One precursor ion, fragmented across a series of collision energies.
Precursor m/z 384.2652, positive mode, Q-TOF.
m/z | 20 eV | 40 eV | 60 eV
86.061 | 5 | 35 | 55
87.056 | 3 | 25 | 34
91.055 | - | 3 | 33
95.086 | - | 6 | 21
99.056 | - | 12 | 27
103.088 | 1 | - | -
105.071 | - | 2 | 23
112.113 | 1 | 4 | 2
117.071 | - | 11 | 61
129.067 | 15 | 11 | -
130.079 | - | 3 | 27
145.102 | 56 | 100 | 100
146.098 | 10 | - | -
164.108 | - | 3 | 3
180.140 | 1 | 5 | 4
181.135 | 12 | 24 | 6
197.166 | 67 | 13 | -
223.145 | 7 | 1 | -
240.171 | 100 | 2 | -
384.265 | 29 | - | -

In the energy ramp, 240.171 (C12H22N3O2+) starts as the base peak and 145.102 (C11H13+) ends as it.
Question: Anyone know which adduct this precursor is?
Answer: [M+H]+
Question: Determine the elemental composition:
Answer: C23H33N3O2
Question: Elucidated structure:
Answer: CC(=O)N1CCN(C(=O)NC2CC(C)(C)c3ccccc32)CC12CCCCC2
